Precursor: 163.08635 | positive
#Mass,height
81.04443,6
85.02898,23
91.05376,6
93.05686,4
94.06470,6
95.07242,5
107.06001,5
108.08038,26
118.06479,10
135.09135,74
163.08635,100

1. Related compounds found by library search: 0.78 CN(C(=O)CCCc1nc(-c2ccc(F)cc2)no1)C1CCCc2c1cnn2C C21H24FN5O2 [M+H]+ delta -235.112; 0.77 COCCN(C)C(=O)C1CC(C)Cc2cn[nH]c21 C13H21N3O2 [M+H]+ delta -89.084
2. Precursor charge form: [M+H-H2O]+
3. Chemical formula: C9H12N2O2
4. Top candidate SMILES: O=C(O)c1n[nH]c2c1CCCCC2
5. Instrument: Orbitrap ID-X
6. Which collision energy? 20% (normalized)
